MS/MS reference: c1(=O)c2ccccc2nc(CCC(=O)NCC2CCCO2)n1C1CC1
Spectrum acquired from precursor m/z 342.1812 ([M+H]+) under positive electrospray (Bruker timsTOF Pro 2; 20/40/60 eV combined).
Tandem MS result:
#M/Z,I(rel)
241.0979,100
201.0662,18
173.0714,13
342.1820,13
213.1027,6
CCS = 186.8
